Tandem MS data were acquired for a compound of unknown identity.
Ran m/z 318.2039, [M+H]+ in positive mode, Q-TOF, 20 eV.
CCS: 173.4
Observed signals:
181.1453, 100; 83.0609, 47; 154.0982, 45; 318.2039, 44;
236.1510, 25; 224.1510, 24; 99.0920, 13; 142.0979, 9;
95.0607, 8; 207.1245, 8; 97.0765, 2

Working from [M+H]+: M = 318.2039 - 1.0073 = 317.1966 Da.
Formula: C15H23N7O, +0.7 ppm, RDBE 8 (one of 16 candidates at 10 ppm).
Taking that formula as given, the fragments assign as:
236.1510 C11H18N5O+, loss of C4H6N2
224.1510 C10H18N5O+, loss of C5H6N2
181.1453 C9H17N4+, loss of C6H7N3O
154.0982 C7H12N3O+, loss of C8H12N4
83.0609 C4H7N2+, loss of C11H17N5O
Fragmentation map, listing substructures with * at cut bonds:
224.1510 *NC(=O)N1CCN(C)C(c2nccn2C)C1
181.1453 *N1CCN(C)C(c2nccn2C)C1
154.0982 *CNC(=O)N1CCN(C)C(*)C1
Final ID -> c1[nH]nc(C)c1CNC(=O)N1CCN(C)C(c2nccn2C)C1 | C15H23N7O
